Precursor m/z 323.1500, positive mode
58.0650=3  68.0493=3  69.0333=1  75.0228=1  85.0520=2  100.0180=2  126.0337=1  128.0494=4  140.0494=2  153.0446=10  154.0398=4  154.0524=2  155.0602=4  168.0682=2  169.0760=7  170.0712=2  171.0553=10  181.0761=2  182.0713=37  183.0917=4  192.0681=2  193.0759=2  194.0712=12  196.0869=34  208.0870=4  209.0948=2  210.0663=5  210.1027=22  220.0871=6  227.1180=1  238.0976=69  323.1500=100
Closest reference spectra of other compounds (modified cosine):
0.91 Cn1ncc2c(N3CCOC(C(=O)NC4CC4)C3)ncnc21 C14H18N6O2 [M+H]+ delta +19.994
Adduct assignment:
[M+H]+
Neutral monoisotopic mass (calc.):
322.1430
Write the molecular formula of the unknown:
C18H18N4O2
Parent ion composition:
C18H19N4O2+
Note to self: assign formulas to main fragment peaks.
238.0976 C14H12N3O+; 196.0869 C12H10N3+; 182.0713 C11H8N3+
Predicted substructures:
amide, nitrile, benzene ring, pyridine, morpholine
Putative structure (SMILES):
N#Cc1cc2ccccc2nc1N1CCOC(C(=O)NC2CC2)C1
Record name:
4-(3-cyanoquinolin-2-yl)-N-cyclopropylmorpholine-2-carboxamide
Which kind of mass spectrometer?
Orbitrap ID-X, MSn scans merged into one pseudo-MS2
Collision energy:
stepped or merged NCE 20/30/40/45/60
